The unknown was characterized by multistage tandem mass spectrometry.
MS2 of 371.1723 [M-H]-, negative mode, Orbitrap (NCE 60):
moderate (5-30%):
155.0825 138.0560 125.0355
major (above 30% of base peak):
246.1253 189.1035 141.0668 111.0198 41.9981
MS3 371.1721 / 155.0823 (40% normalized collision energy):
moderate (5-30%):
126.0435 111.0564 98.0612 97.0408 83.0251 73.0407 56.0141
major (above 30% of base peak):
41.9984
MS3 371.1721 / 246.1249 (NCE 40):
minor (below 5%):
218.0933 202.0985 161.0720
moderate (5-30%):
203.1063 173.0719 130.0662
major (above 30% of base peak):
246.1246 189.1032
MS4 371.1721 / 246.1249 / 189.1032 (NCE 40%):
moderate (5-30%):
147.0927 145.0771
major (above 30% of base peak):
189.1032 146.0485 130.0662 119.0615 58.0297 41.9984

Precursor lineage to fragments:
C19H23N4O4-, minus C12H12N2O2 gives C7H11N2O2-
C19H23N4O4-, minus C6H7NO2 gives C13H16N3O2-, minus C2H3NO gives C11H13N2O-
- Assigned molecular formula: C19H24N4O4
- Annotated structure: CCC1(C)NC(=O)N(CC(=O)Nc2ccc3c(c2)CCCN3C(C)=O)C1=O
